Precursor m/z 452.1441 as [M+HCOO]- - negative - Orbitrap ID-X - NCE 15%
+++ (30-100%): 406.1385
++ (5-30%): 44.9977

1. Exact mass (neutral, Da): 407.1457
2. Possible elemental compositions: C20H20F3N3O3 (+0.5 ppm), C13H29NO11S (-0.6 ppm), C15H24ClF2N7S (-2.8 ppm), C15H31Cl2NO7 (-4.6 ppm); 75 CHNOPSFCl formulas within 5 ppm
3. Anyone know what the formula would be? C20H20F3N3O3
4. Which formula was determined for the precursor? C21H21F3N3O5-
5. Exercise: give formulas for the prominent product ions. 406.1385 C20H19F3N3O3-
6. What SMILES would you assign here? c1ncc(C(=O)N2CCNC(=O)C2c2ccc(C(F)(F)F)cc2)cc1OC(C)C
